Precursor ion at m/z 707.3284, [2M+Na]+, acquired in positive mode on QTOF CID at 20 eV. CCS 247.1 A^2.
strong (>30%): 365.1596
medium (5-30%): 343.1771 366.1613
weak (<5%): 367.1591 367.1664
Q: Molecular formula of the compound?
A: C18H22N4O3
Q: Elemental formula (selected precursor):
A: C36H44N8NaO6+
